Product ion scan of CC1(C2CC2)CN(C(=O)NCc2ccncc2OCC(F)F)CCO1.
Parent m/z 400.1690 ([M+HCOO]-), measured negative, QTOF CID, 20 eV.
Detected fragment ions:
large (30-100%): m/z 334.158 [C17H21FN3O3-], 354.163 [C17H22F2N3O3-]
medium (5-30%): m/z 314.151 [C17H20N3O3-]
small (0-5%): m/z 207.113, 193.041 [C9H6FN2O2-]
CCS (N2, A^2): 206.3
